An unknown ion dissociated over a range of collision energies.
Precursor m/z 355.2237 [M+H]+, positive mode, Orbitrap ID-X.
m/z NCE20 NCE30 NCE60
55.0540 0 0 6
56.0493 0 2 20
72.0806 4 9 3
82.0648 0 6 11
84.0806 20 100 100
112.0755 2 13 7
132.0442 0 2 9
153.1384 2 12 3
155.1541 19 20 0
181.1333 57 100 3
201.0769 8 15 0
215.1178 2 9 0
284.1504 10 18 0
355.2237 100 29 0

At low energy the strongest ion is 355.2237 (C19H27N6O+), but at high energy 84.0806 (C5H10N+) outgrows it.
Empirical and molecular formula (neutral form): C19H26N6O
SMILES: O=C(Nc1cccc(Cn2cncn2)c1)N1CCCC(N2CCCC2)C1
